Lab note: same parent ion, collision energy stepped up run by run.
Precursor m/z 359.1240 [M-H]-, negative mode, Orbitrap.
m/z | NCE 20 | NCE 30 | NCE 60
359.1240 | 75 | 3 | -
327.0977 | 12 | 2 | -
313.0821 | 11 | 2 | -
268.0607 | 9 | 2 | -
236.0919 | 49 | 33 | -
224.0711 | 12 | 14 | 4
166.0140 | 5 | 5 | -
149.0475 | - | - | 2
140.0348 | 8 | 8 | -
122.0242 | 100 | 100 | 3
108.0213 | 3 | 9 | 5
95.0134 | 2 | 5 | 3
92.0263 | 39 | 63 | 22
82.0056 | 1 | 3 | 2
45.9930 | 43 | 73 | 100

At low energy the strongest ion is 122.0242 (C6H4NO2-), but at high energy 45.9930 (NO2-) outgrows it.
FRAGMENTS	327.0977 C17H15N2O5-; 313.0821 C16H13N2O5-; 236.0919 C12H14NO4-; 224.0711 C14H10NO2-; 122.0242 C6H4NO2-; 92.0263 C6H4O-; 45.9930 NO2-
FORMULA	C18H20N2O6
CLASS	Hydropyridines
SMILES	CCOC(=O)C1=C(C)NC(C)=C(C(=O)OC)C1c1cccc([N+](=O)[O-])c1
NAME	nitrendipine
